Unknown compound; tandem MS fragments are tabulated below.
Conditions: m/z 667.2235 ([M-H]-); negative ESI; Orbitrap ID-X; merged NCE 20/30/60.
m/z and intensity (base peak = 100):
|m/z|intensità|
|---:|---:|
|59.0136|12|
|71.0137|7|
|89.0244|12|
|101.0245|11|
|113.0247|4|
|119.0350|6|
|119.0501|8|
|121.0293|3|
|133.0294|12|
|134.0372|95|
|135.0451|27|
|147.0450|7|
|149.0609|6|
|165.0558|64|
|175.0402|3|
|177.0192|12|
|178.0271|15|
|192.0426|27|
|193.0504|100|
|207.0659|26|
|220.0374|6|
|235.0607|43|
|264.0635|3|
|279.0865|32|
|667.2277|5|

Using [M-H]-, the arithmetic 667.2235 + 1.0073 gives 668.2308 Da for M.
Formula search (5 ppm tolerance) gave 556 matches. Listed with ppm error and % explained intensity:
C26H41ClN4O14 0.0 ppm, 100%
C37H42Cl2O7 0.0 ppm, 100%
C31H40O16 -1.3 ppm, 100%
Parsimony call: C31H40O16 (-1.3 ppm, RDBE 12) beats C37H42Cl2O7, which covers the fragments equally but needs more heteroatom kinds.
Annotated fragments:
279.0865 C14H15O6-, loss of C17H24O10
235.0607 C12H11O5-, loss of C19H28O11
193.0504 C10H9O4-, loss of C21H30O12
165.0558 C9H9O3-, loss of C22H30O13
134.0372 C8H6O2-, loss of C23H33O14
Identification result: Scropheanoside I (C31H40O16) with SMILES COc1ccc(C=CC(=O)OC2C(C)OC(OC3C=C(CO)C4C(OC5OC(CO)C(O)C(O)C5O)OC=CC34)C(O)C2O)cc1O.
Structural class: Prenol lipids / Terpene glycosides
